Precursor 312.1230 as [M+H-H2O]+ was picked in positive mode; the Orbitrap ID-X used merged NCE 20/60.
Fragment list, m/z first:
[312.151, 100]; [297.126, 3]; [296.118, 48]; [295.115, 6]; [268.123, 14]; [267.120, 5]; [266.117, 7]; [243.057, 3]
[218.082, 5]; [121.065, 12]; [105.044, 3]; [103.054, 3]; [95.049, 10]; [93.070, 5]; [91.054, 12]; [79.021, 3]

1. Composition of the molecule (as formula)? C18H19NO5
2. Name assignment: 4-oxo-4-[4-(2-phenoxyethoxy)anilino]butanoic acid
3. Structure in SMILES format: O=C(O)CCC(=O)Nc1ccc(OCCOc2ccccc2)cc1
